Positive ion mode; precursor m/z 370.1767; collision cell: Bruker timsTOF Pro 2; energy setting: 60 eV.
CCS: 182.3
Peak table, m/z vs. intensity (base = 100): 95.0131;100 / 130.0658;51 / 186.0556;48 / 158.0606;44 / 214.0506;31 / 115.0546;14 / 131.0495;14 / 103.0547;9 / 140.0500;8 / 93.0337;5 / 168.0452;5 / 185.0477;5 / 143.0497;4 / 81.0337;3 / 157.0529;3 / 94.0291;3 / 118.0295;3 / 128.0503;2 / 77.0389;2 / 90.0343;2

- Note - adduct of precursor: [M+H]+
- Molecular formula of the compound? C20H23N3O4
- Compound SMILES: CCC(=O)N1CCCN(C(=O)c2cccc(NC(=O)c3ccco3)c2)CC1
